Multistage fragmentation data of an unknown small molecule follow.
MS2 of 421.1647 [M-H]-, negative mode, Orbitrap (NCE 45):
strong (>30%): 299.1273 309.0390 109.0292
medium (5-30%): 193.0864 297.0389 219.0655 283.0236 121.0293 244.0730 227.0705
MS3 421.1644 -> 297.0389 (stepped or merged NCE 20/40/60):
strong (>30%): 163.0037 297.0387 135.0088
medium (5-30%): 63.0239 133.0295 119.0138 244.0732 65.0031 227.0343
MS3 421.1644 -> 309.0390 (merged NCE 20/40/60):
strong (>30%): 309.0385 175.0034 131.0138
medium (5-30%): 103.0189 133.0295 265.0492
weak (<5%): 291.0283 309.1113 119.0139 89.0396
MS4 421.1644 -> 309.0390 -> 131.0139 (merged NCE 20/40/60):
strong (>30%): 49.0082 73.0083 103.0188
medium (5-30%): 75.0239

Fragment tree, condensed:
C25H25O6- -(C9H16)-> C16H9O6-
C25H25O6- -(C8H16)-> C17H9O6-
1. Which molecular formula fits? C25H26O6
2. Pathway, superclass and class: Shikimates and Phenylpropanoids > Flavonoids > Flavones
3. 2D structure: CC(C)=CCc1c(-c2ccc(O)cc2O)oc2c(CC=C(C)C)c(O)cc(O)c2c1=O
4. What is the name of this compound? Mulberrin
